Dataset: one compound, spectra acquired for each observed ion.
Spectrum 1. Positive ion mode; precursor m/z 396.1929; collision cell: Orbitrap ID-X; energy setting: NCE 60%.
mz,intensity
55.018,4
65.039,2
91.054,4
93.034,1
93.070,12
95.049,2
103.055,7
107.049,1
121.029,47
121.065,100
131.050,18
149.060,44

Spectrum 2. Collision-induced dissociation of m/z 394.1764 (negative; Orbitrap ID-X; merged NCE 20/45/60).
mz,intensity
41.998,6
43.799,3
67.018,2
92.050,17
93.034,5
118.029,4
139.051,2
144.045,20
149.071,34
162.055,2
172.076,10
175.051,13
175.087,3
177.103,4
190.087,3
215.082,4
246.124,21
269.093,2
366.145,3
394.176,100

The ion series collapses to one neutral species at 395.1856 from 396.1929 as [M+H]+; 395.1837 from 394.1764 as [M-H]-.
formula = C22H25N3O4
fragments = from the [M+H]+ precursor, 149.060 C9H9O2+, 131.050 C9H7O+, 121.065 C8H9O+, 121.029 C7H5O2+, 93.070 C7H9+
smiles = C(=O)(NC)c1cccc(NC(=O)C2CCCN2C(=O)c2ccccc2OCC)c1
